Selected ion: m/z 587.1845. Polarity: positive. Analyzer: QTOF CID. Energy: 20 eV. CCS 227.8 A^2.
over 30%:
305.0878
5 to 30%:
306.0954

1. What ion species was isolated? [2M+Na]+
2. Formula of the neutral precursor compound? C14H13F3N2O
